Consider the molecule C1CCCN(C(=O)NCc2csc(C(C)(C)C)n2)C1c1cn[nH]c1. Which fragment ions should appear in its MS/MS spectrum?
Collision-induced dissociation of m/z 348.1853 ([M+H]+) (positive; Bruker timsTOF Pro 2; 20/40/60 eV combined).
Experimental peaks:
348.186 49 C17H26N5OS+
197.075 57 C9H13N2OS+
178.098 22 C9H12N3O+
171.096 36 C8H15N2S+
154.069 100 C8H12NS+
152.119 38 C8H14N3+
98.007 29 C4H4NS+
81.045 26 C4H5N2+
Collision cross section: 184.0
